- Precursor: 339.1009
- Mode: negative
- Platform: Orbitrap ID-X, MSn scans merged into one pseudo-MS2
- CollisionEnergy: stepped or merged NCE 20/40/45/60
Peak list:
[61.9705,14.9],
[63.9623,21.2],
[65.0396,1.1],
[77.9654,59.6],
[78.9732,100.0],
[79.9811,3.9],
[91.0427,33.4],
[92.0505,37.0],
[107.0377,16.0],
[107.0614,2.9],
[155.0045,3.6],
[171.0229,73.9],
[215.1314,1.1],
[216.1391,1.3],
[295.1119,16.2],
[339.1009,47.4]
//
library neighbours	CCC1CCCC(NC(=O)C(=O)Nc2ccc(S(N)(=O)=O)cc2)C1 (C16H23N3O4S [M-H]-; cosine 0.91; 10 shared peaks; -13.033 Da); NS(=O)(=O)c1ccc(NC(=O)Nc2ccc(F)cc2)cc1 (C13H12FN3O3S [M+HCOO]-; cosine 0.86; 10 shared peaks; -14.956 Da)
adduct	[M-H]-
candidate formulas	C19H12N6O (+2.7 ppm), C15H20N2O5S (-3.3 ppm), C11H22ClN4O4P (+4.3 ppm), C11H21F5N2S2 (+4.5 ppm), C11H16N8O3S (+4.6 ppm); 42 CHNOPSFCl formulas within 5 ppm
formula	C15H20N2O5S
precursor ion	C15H19N2O5S-
fragments	171.0229 C6H7N2O2S-, 78.9732 HNO2S-, 77.9654 NO2S-
groups	lactone, amide, sulfonamide, benzene ring
name	3-(5,5-dimethyl-2-oxooxolan-3-yl)-N-(4-sulfamoylphenyl)propanamide
smiles	CC1(C)CC(CCC(=O)Nc2ccc(S(N)(=O)=O)cc2)C(=O)O1
